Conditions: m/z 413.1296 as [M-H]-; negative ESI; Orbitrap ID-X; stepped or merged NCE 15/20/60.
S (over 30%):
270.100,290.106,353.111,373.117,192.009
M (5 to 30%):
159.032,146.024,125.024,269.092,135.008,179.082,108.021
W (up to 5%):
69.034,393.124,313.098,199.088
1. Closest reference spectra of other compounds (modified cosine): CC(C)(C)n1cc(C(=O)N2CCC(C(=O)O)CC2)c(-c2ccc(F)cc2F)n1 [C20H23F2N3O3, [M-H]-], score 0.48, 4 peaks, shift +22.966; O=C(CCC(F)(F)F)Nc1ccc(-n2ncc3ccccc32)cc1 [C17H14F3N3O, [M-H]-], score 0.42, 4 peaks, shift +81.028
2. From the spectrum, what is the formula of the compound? C17H20F6N2O3
3. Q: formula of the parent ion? C17H19F6N2O3-
4. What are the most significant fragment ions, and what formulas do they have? 393.124 C17H18F5N2O3-, 373.117 C17H17F4N2O3-, 353.111 C17H16F3N2O3-, 313.098 C12H14F5N2O2-, 199.088 C12H11N2O-, 69.034 C4H5O-
5. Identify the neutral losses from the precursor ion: FH (hydrogen fluoride) to 393.124
6. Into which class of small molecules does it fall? Benzene and substituted derivatives / Benzoic acids and derivatives
7. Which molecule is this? flecainide
8. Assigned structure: O=C(NCC1CCCCN1)c1cc(OCC(F)(F)F)ccc1OCC(F)(F)F
